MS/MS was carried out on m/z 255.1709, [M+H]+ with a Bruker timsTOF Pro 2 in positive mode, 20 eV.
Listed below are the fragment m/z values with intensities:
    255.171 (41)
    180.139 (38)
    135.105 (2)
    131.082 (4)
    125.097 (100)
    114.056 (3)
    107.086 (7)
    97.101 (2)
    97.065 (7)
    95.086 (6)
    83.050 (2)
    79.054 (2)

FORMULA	C13H22N2O3
SMILES	COC(=O)N1CC(NC2C3CCOC3C2(C)C)C1
